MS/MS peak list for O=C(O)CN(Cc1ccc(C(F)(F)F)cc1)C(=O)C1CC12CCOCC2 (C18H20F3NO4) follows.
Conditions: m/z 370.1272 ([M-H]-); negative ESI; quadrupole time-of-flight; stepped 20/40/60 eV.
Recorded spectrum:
(153.092, 6),(159.043, 50),(168.063, 5),(214.049, 7),(311.115, 8),(326.138, 17),(370.127, 100)
CCS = 185.7
